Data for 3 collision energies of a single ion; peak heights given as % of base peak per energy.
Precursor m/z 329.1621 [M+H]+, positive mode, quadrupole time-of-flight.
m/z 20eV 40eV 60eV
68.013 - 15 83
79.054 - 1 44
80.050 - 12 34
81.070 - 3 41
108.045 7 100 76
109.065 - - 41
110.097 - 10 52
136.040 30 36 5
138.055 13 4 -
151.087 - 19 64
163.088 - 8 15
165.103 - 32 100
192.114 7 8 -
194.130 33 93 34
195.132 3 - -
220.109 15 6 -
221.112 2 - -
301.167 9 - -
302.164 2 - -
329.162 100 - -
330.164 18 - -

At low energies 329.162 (C17H21N4O3+) dominates the spectrum; 165.103 (C9H13N2O+) does so at high energies.
{"fragments": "220.109 C11H14N3O2+; 194.130 C10H16N3O+; 165.103 C9H13N2O+; 163.088 C9H11N2O+; 151.087 C8H11N2O+; 138.055 C7H8NO2+; 136.040 C7H6NO2+; 110.097 C7H12N+", "formula": "C17H20N4O3", "smiles": "C1CC2CN(C(=O)c3conc3C3CC3)CC2(c2nnc(C)o2)C1"}
